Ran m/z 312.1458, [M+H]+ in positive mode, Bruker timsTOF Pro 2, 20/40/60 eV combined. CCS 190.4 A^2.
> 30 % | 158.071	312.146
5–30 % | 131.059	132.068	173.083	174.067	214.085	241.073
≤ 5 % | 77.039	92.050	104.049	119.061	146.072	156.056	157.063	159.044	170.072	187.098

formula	C16H17N5O2
smiles	Cc1cc(-c2noc(CC(=O)NCC3CC3)n2)cc2nc[nH]c12
